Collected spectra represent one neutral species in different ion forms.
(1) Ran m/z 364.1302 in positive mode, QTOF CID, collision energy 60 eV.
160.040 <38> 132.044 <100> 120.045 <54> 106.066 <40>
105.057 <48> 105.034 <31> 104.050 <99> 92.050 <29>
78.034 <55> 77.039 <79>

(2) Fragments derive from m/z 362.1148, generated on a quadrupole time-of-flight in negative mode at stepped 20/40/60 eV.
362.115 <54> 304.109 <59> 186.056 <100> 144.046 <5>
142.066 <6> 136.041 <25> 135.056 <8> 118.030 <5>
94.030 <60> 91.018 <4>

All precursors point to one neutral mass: 363.1229 from 364.1302 as [M+H]+, 363.1221 from 362.1148 as [M-H]-.
- Chemical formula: C20H17N3O4
- Annotated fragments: from the [M-H]- precursor, 186.056 C11H8NO2-, 142.066 C10H8N-, 136.041 C7H6NO2-, 135.056 C7H7N2O-, 94.030 C5H4NO-
- Structural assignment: NC(=O)c1ccc(NC(=O)COc2cccc(Oc3ccccn3)c2)cc1
- Which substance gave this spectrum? 4-{2-[3-(pyridin-2-yloxy)phenoxy]acetamido}benzamide
